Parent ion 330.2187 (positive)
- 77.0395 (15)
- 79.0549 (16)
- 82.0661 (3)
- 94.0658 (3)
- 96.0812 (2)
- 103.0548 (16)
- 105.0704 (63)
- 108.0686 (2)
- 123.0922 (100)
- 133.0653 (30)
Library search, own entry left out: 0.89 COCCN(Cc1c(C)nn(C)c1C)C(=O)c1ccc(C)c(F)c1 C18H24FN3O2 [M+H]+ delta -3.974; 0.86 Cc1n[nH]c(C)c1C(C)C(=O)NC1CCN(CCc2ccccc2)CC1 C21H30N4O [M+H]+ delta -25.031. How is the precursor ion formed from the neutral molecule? [M+H]+. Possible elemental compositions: C16H28FN3O3 (-0.1 ppm), C12H27N9S (+1.2 ppm), C11H29ClFN7O (+2.5 ppm), C19H27N3O2 (+3.3 ppm); 19 CHNOPSFCl formulas within 10 ppm. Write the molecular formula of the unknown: C19H27N3O2. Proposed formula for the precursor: C19H28N3O2+. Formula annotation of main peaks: 133.0653 C9H9O+, 123.0922 C7H11N2+, 105.0704 C8H9+, 103.0548 C8H7+, 94.0658 C6H8N+, 77.0395 C6H5+. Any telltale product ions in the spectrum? 77.0395 = phenyl. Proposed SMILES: COCCN(Cc1c(C)nn(C)c1C)C(=O)c1ccc(C)c(C)c1. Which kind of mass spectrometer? Bruker timsTOF Pro 2. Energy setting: 60 eV.
